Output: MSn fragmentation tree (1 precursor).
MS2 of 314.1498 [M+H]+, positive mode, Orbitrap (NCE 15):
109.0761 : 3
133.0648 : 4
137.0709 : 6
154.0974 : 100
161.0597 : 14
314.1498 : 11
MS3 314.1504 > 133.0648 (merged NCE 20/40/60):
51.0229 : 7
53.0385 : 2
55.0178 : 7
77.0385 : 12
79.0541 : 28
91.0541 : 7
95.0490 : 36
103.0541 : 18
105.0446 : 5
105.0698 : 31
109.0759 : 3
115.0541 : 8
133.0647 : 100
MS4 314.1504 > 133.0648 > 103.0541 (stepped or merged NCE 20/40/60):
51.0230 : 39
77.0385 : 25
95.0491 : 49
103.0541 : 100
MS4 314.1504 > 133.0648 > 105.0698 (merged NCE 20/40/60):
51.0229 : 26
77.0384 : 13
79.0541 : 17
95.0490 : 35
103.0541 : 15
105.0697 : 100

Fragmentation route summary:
C17H20N3O3+ -(C8H11N3O2)-> C9H9O+ -(CH2O)-> C8H7+
C17H20N3O3+ -(C8H11N3O2)-> C9H9O+ -(CO)-> C8H9+
formula	C17H19N3O3
smiles	CCn1ccc(CC(=O)NC2CC(C(=O)O)c3ccccc32)n1
